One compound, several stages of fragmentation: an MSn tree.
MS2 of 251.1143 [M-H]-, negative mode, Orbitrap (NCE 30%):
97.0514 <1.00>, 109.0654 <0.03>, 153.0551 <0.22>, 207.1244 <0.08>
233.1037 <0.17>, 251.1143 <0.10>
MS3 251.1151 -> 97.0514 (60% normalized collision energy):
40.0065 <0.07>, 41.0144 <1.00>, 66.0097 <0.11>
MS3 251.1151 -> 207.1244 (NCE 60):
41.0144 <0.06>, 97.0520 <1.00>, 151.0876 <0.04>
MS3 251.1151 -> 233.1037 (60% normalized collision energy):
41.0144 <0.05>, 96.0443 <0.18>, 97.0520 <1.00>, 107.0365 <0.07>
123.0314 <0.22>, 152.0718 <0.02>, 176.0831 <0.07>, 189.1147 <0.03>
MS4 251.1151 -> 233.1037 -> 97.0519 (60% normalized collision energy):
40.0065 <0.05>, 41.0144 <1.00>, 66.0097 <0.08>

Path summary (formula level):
C11H15N4O3- -(C8H10O3)-> C3H5N4-
C11H15N4O3- -(CO2)-> C10H15N4O-
C11H15N4O3- -(H2O)-> C11H13N4O2- -(C8H8O2)-> C3H5N4-
{"formula": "C11H16N4O3", "smiles": "Cc1nc(NC(=O)C2CCCC(C(=O)O)C2)n[nH]1"}
